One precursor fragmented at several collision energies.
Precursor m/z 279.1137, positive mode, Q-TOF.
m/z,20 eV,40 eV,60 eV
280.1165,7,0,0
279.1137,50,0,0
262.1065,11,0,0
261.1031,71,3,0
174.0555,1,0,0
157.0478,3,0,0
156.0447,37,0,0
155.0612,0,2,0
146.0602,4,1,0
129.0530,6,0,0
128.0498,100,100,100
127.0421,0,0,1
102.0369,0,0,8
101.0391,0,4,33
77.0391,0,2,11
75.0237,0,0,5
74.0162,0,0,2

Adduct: [M+H]+
Fragments: 261.1031 C17H13N2O+; 156.0447 C10H6NO+; 128.0498 C9H6N+; 77.0391 C6H5+
Formula: C17H14N2O2
Smiles: Cc1ccc(NC(=O)c2nccc3ccccc23)cc1O
Name: N-(3-hydroxy-4-methylphenyl)isoquinoline-1-carboxamide
